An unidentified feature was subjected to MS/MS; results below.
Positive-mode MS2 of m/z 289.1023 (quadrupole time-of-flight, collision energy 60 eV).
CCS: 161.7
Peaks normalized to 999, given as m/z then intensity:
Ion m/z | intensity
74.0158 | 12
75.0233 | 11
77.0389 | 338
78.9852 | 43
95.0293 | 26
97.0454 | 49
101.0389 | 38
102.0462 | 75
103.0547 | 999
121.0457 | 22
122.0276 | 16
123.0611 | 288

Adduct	[M+H]+
Formula	C12H17FN2O3S
Groups	amide; sulfonamide; benzene ring; aryl fluoride
Smiles	CC(NS(C)(=O)=O)C(=O)NCCc1ccc(F)cc1
